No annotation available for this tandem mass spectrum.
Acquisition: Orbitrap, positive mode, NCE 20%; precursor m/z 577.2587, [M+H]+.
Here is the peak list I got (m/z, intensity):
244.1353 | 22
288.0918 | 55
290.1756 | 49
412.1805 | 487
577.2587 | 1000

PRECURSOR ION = C30H37N6O4S+
FRAGMENTS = 290.1756 C17H24NO3+, 288.0918 C13H14N5OS+
FORMULA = C30H36N6O4S
SMILES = CCOC(=O)c1cccc(NC(=O)CCCCCCCSc2nnc(Cc3nn(C)c(=O)c4ccccc34)n2C)c1
NAME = IL-15-IN-1
